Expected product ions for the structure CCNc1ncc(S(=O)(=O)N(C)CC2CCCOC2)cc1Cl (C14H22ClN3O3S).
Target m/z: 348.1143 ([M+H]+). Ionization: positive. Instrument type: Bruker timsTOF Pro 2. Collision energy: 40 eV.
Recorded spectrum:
- S (> 30 %): 262.0417 [C9H13ClN3O2S+]
- M (5–30 %): 348.1158 [C14H23ClN3O3S+]; 155.0379 [C7H8ClN2+]; 154.0302
- W (≤ 5 %): 250.0415 [C8H13ClN3O2S+]; 241.1109; 234.0108 [C7H9ClN3O2S+]; 219.0002; 204.9844; 171.0327; 157.0172; 141.0223 [C6H6ClN2+]; 81.0705 [C6H9+]
Collision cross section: 180.4
